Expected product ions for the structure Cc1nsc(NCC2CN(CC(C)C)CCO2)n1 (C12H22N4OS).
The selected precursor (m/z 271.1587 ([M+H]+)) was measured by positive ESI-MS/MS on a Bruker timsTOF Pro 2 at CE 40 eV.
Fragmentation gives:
**abundant (above 30% of base peak)** 101.017 113.017 128.028 154.043 172.055
**less abundant (5-30%)** 74.060 100.077 156.139
